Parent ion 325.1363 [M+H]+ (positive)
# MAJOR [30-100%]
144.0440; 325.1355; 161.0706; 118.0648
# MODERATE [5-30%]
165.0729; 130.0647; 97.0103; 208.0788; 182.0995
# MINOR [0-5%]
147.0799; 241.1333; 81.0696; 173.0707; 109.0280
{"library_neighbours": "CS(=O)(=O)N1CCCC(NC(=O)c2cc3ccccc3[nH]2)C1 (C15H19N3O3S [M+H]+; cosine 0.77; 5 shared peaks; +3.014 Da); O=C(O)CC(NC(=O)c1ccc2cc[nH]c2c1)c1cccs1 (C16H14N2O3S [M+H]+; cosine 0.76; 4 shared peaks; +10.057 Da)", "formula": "C19H20N2OS", "fragments": "241.1333 C15H17N2O+; 208.0788 C11H14NOS+; 182.0995 C10H16NS+; 165.0729 C10H13S+; 161.0706 C9H9N2O+; 144.0440 C9H6NO+; 118.0648 C8H8N+; 97.0103 C5H5S+", "smiles": "c1(C(=O)NCC2(c3ccsc3)CCCC2)cc2ccccc2[nH]1", "instrument": "Orbitrap ID-X", "collision_energy": "NCE 20%"}
